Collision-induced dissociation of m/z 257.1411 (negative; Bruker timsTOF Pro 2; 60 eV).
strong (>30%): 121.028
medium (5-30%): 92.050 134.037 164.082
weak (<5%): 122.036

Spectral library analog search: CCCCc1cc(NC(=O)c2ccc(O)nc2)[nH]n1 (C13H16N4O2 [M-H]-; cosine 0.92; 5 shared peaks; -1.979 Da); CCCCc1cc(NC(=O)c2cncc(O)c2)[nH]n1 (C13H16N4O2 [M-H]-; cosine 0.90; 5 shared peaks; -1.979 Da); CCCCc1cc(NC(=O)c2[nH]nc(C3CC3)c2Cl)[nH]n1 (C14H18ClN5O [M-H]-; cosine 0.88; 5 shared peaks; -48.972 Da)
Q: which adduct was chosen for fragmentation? [M-H]-
What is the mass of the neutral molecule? 258.1481
Possible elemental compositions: C14H18N4O (+1.2 ppm), C14H26S2 (+3.0 ppm), C13H23ClN2O (-5.9 ppm), C9H18F4N4 (+6.3 ppm), C7H15FN10 (+7.2 ppm); 10 CHNOPSFCl formulas within 10 ppm
Which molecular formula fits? C14H18N4O
Product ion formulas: 164.082 C8H10N3O-, 134.037 C6H4N3O-, 121.028 C5H3N3O-
Putative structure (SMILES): C(C)CCc1cc(NC(=O)c2cncc(C)c2)[nH]n1
